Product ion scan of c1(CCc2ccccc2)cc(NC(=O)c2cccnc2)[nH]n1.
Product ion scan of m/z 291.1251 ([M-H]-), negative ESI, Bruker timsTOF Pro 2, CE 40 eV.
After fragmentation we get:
78.0353: 0.043
121.0284: 0.951
200.0708: 0.400
212.0832: 1.000
CCS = 177.1
